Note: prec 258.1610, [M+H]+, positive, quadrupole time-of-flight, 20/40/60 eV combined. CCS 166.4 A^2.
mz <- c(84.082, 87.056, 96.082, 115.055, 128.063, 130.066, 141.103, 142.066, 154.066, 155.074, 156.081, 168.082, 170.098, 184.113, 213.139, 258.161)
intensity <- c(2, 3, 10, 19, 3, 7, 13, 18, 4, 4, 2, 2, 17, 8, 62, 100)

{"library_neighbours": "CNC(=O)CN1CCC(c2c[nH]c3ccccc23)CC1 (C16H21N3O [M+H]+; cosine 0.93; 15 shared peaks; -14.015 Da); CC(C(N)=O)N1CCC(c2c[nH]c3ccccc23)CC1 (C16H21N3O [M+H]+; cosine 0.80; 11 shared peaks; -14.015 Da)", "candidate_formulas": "C15H19N3O (+3.5 ppm), C10H19F4N3 (+8.6 ppm), C8H16FN9 (+9.5 ppm); 9 CHNOPSFCl formulas within 10 ppm", "formula": "C15H19N3O", "smiles": "NC(=O)CN1CCC(c2c[nH]c3ccccc23)CC1"}
